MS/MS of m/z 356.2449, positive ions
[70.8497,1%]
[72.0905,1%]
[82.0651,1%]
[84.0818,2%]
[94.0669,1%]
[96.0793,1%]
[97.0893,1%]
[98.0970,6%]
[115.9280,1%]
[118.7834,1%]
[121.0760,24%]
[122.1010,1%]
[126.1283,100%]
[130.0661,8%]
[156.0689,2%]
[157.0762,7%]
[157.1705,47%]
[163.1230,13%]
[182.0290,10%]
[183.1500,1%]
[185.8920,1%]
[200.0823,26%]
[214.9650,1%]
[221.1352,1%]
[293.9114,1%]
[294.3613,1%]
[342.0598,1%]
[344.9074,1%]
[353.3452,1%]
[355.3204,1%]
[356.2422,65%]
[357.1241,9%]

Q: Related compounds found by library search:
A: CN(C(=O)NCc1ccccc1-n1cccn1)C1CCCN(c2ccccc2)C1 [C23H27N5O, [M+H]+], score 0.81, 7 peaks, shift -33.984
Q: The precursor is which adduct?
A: [M+H]+
Q: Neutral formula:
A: C20H29N5O
Q: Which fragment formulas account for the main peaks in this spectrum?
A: 200.0823 C11H10N3O+, 163.1230 C10H15N2+, 157.1705 C9H21N2+, 126.1283 C8H16N+, 121.0760 C7H9N2+
Q: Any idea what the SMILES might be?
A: CCN1CCC(N(C)C(=O)NCc2ccccc2-n2ccnc2)C(C)C1
Q: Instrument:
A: Bruker timsTOF Pro 2
Q: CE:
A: 20/40/60 eV combined
Q: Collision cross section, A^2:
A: 194.6
